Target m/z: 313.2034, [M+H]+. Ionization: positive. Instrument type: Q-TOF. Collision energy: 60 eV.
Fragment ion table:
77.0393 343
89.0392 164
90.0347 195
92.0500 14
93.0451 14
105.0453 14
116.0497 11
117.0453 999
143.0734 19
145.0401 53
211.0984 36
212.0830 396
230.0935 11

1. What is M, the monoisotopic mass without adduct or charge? 312.1950
2. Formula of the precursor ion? C18H25N4O+
3. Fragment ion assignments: 212.0830 C12H10N3O+, 211.0984 C12H11N4+, 77.0393 C6H5+
4. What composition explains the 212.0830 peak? C12H10N3O+
5. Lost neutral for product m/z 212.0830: C6H15N
6. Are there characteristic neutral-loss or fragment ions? 77.0393 = phenyl
7. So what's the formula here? C18H24N4O
8. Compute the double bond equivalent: 9
9. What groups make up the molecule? amide, benzene ring
10. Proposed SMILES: CC(C)N(C(=O)c1nc(C2CC2)n(-c2ccccc2)n1)C(C)C
